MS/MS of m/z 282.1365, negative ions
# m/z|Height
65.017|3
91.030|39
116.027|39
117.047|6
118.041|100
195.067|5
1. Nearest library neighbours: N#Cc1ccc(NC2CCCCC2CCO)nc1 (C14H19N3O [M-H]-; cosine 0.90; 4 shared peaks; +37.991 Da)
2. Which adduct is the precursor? [M-H]-
3. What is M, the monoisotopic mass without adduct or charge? 283.1433
4. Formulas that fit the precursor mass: C15H17N5O (+1.6 ppm), C13H22N3O2P (-4.2 ppm), C11H25NO5S (-5.5 ppm); 16 CHNOPSFCl formulas within 10 ppm
5. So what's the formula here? C15H17N5O
6. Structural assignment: Cc1nnc(CC2CCC(Nc3ccc(C#N)cn3)C2)o1
7. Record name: 6-{[(1S,3R)-3-[(5-methyl-1,3,4-oxadiazol-2-yl)methyl]cyclopentyl]amino}pyridine-3-carbonitrile
8. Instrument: Bruker timsTOF Pro 2
9. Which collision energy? 60 eV
10. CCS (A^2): 171.0
